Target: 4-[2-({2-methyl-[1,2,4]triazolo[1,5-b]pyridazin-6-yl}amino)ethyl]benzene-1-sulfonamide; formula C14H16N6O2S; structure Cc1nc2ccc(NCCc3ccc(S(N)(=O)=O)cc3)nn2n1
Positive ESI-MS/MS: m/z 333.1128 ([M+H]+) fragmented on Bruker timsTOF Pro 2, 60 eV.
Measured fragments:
77.039  39 <C6H5+>
79.030  63
103.055  34 <C8H7+>
107.049  29
134.059  66
135.067  100 <C6H7N4+>
147.067  25 <C7H7N4+>
162.078  58 <C7H8N5+>
Collision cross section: 163.9
